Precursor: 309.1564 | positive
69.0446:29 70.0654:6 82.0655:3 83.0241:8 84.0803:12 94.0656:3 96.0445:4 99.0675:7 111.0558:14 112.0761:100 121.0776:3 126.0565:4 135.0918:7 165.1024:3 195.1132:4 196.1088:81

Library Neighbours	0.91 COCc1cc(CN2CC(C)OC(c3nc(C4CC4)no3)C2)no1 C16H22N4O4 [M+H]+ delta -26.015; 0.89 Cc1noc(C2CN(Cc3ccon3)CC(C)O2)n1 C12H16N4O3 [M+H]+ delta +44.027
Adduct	[M+H]+
Neutral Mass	308.1485
Formula	C14H20N4O4
Smiles	COCc1cc(CN2CC(C)OC(c3nc(C)no3)C2)no1
Name	(2R,6R)-4-{[5-(methoxymethyl)-1,2-oxazol-3-yl]methyl}-2-methyl-6-(3-methyl-1,2,4-oxadiazol-5-yl)morpholine
Instrument	Bruker timsTOF Pro 2
Collision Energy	40 eV
Ccs	179.6
